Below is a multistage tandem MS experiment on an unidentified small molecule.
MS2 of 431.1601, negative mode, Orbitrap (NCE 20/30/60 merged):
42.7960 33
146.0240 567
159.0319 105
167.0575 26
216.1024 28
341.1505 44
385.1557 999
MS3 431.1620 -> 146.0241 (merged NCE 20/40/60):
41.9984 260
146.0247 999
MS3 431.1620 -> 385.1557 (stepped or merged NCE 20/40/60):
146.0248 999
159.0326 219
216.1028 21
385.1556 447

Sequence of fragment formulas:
C25H23N2O5- -(C17H19NO3)-> C8H4NO2-
C25H23N2O5- -(CH2O2)-> C24H21N2O3-
Which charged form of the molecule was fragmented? [M+HCOO]-. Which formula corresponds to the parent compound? C24H22N2O3. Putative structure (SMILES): CC(C)CC(C(=O)Nc1ccc2ccccc2c1)N1C(=O)c2ccccc2C1=O.
